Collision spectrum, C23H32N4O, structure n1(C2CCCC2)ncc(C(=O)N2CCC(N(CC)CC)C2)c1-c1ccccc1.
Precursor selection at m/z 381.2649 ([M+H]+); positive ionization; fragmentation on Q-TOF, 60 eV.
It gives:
(77.0388) 29 [C6H5+]; (115.0549) 29; (116.0501) 83 [C8H6N+]; (130.0295) 23; (144.0452) 237 [C9H6NO+]; (171.0562) 1000 [C10H7N2O+]
Collision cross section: 195.6
